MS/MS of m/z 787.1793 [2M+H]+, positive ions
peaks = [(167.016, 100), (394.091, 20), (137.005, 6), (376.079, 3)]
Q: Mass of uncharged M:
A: 393.0846
Q: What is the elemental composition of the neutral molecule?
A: C19H17F2NO4S
Q: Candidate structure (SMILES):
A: O=C(O)C1CN(C(=O)c2cc3c(s2)CCOC3)CC1c1ccc(F)cc1F
Q: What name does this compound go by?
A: (3R,4S)-4-(2,4-difluorophenyl)-1-{4H,6H,7H-thieno[3,2-c]pyran-2-carbonyl}pyrrolidine-3-carboxylic acid
Q: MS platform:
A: Bruker timsTOF Pro 2
Q: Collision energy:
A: 60 eV
Q: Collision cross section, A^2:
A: 263.8
